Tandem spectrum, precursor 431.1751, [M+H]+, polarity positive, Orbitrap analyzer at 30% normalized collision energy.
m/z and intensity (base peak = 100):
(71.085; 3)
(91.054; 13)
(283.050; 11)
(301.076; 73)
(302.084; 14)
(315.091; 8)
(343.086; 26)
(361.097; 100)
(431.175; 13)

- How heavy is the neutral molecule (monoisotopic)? 430.1675
- Which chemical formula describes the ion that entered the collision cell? C21H27N4O4S+
- MS2 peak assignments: 361.097 C16H17N4O4S+, 343.086 C16H15N4O3S+, 315.091 C15H15N4O2S+, 301.076 C14H13N4O2S+, 91.054 C7H7+
- Calculated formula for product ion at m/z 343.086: C16H15N4O3S+
- Mass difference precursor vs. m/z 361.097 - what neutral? C5H10
- Which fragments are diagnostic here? 91.054 = benzyl/tropylium
- Give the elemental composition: C21H26N4O4S
- Degree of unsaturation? 11
- Structural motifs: ester; thioether; benzene ring; imidazole; pyrimidine
- Assigned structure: CCCCCOC(=O)CSc1nc2c(c(=O)n(Cc3ccccc3)c(=O)n2C)n1C
